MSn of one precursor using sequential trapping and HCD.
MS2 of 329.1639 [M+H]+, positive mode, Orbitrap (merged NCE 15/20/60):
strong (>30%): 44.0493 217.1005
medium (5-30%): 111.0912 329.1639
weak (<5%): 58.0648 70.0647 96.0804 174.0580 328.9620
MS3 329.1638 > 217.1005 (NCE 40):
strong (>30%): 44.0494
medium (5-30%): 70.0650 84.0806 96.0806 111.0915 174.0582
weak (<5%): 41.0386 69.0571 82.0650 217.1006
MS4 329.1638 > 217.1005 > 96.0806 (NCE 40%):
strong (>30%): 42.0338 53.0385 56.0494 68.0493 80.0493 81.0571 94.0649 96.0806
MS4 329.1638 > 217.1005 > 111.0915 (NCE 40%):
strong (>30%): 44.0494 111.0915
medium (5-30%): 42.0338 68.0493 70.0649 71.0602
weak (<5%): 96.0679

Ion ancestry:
C14H25N4O3S+ -(C5H8N2O)-> C9H17N2O2S+ -(C3H7NO2S)-> C6H10N+
C14H25N4O3S+ -(C5H8N2O)-> C9H17N2O2S+ -(C3H6O2S)-> C6H11N2+
FORMULA	C14H24N4O3S
SMILES	CC(C)c1noc(CN2CCC(NS(=O)(=O)C3CC3)CC2)n1
